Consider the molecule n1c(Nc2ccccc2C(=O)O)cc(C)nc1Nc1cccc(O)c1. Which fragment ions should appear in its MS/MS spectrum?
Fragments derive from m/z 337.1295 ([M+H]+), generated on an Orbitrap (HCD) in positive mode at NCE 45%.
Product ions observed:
Major: 278.092 319.119
Moderate: 144.044 158.060 162.055 185.071
Minor: 120.044 134.060 186.066 237.066 250.097
